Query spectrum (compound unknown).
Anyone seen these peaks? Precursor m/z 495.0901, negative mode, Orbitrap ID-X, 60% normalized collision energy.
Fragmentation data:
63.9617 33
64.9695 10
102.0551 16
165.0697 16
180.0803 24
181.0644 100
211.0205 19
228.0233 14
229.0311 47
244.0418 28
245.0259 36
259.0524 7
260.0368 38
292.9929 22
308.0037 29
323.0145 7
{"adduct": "[M-H]-", "formula": "C21H24N2O8S2", "smiles": "CCC(NS(=O)(=O)c1ccc2c(c1)Cc1cc(S(=O)(=O)NC(CC)C(=O)O)ccc1-2)C(=O)O"}
